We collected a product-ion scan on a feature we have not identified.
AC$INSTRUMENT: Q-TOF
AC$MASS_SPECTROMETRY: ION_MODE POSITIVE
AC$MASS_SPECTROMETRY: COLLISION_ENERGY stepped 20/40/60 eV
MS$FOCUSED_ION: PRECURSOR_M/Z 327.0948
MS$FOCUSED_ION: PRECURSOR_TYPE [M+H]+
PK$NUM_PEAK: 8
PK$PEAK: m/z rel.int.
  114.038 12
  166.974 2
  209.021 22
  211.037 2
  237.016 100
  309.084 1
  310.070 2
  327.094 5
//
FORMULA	C13H18N4O2S2
SMILES	NCC(O)CNC(=O)c1cc2sc(N3CCCC3)nc2s1
